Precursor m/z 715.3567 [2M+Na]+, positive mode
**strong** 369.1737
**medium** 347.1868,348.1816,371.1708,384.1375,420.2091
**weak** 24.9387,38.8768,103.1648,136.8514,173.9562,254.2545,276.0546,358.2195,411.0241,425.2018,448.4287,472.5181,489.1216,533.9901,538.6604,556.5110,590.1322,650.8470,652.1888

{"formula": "C18H26N4OS", "smiles": "Cc1nc(C)c(C(C)NC(=O)c2cc(C3CC3)nn2C(C)(C)C)s1", "name": "1-tert-butyl-3-cyclopropyl-N-[1-(2,4-dimethyl-1,3-thiazol-5-yl)ethyl]-1H-pyrazole-5-carboxamide", "instrument": "Bruker timsTOF Pro 2", "collision_energy": "stepped 20/40/60 eV", "ccs": "269.7"}
